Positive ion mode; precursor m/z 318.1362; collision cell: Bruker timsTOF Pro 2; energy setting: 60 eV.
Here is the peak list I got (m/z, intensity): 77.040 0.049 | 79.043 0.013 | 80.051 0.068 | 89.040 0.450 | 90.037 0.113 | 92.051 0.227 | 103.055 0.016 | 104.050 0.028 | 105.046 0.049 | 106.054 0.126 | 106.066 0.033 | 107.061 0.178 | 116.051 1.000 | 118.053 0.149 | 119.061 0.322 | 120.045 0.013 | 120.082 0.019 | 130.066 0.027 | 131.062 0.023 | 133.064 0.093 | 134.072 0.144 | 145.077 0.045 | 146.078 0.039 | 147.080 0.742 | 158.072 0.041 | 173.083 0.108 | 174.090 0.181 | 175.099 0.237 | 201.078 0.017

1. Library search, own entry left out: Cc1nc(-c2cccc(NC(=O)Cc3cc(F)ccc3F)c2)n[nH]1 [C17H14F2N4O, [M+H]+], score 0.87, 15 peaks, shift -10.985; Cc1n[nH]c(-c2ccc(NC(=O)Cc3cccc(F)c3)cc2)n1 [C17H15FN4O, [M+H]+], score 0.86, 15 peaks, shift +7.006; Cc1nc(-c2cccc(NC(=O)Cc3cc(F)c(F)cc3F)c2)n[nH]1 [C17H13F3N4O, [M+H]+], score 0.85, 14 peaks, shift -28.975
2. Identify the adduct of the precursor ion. [M+H]+
3. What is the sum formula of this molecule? C18H15N5O
4. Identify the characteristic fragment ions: 77.040 = phenyl
5. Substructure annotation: amide; nitrile; benzene ring
6. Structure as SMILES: c1ccc(-c2n[nH]c(C)n2)cc1NC(=O)Cc1ccc(C#N)cc1
7. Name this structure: 2-(4-cyanophenyl)-N-[3-(5-methyl-1H-1,2,4-triazol-3-yl)phenyl]acetamide
